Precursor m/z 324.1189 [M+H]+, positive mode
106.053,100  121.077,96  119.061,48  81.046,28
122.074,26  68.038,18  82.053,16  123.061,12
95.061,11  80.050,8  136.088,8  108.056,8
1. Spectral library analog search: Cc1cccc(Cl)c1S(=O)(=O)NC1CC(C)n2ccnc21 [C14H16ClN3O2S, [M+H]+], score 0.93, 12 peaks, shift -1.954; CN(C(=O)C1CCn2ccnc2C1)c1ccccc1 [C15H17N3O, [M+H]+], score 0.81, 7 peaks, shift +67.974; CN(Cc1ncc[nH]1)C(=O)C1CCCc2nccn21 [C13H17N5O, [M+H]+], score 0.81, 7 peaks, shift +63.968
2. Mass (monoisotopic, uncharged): 323.1104
3. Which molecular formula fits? C15H18FN3O2S
4. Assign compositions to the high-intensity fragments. 123.061 C8H8F+, 108.056 C5H6N3+, 82.053 C4H6N2+, 68.038 C3H4N2+
5. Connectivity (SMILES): Cc1cc(F)cc(C)c1S(=O)(=O)NC1CC(C)n2ccnc21
6. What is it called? 4-fluoro-2,6-dimethyl-N-{5-methyl-5H,6H,7H-pyrrolo[1,2-a]imidazol-7-yl}benzene-1-sulfonamide
7. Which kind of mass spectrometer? Bruker timsTOF Pro 2
8. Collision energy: 60 eV
9. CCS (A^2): 171.5
